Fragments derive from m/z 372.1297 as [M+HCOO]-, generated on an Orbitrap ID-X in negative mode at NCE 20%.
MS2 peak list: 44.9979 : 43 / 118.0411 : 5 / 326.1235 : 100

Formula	C14H16F3N5O
Smiles	O=C(NC1CCN(CC(F)(F)F)CC1)c1cnn2ccncc12
Name	N-[1-(2,2,2-trifluoroethyl)piperidin-4-yl]pyrazolo[1,5-a]pyrazine-3-carboxamide
